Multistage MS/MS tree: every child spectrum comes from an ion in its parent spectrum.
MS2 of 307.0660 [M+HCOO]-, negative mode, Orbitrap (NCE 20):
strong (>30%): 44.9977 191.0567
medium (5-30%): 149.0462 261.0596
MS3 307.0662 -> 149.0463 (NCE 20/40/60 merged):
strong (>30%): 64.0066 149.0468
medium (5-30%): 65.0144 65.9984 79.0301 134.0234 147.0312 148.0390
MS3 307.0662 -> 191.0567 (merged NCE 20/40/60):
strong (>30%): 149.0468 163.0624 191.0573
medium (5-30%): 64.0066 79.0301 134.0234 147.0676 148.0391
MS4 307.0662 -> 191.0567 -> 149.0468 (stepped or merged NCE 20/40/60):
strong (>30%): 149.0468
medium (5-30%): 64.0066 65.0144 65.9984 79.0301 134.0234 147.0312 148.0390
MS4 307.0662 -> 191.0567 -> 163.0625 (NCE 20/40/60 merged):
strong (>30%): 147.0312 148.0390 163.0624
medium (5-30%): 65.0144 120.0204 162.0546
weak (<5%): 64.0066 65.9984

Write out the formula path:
C10H10F3N4O4- -(C4H5F3O3)-> C6H5N4O-
C10H10F3N4O4- -(C2H3F3O2)-> C8H7N4O2- -(C2H2O)-> C6H5N4O-
C10H10F3N4O4- -(C2H3F3O2)-> C8H7N4O2- -(CO)-> C7H7N4O-
1. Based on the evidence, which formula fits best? C9H9F3N4O2
2. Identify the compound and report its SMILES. FC(F)(F)C(O)Cn1cnc2c(cnn2C)c1=O
